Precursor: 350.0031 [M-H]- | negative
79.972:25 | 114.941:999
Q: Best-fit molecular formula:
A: C13H15Cl2NO4S
Q: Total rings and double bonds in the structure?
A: 6
Q: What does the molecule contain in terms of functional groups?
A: carboxylic acid, amide, thiophene, aryl chloride
Q: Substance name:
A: 3-[1-(2,5-dichlorothiophen-3-yl)-N-(oxan-4-yl)formamido]propanoic acid
Q: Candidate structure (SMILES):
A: c1c(Cl)sc(Cl)c1C(=O)N(CCC(=O)O)C1CCOCC1
Q: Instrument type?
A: Bruker timsTOF Pro 2
Q: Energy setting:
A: 60 eV
Q: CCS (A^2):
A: 177.4
